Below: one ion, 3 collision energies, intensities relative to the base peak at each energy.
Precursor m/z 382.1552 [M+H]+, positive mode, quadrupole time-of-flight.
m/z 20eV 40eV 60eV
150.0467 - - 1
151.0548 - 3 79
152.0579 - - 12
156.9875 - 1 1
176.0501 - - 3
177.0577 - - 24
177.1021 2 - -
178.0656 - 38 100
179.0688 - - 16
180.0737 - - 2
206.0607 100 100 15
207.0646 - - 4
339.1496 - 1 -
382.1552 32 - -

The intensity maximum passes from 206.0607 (C14H8NO+) at low energy to 178.0656 (C13H8N+) at high energy.
{"fragments": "206.0607 C14H8NO+; 178.0656 C13H8N+; 177.0577 C13H7N+; 151.0548 C12H7+", "formula": "C24H19N3O2", "smiles": "c1(N2CCCC2=O)ccc(NC(=O)c2ccccc2-c2ccccc2C#N)cc1"}
